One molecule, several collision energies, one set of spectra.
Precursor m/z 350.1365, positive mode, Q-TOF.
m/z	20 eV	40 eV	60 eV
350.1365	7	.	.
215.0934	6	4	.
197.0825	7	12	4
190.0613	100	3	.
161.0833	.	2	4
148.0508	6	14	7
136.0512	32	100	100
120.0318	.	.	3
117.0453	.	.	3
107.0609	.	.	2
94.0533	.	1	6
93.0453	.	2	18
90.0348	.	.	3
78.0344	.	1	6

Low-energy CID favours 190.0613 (C9H8N3O2+), whereas high-energy CID favours 136.0512 (C6H6N3O+).
Question: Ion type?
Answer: [M+H]+
Question: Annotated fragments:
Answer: 197.0825 C11H9N4+, 190.0613 C9H8N3O2+, 148.0508 C7H6N3O+, 136.0512 C6H6N3O+
Question: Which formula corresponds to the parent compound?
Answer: C17H15N7O2
Question: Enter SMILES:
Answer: O=C(CCn1nc2ccccn2c1=O)Nc1ccc(-n2nccn2)cc1
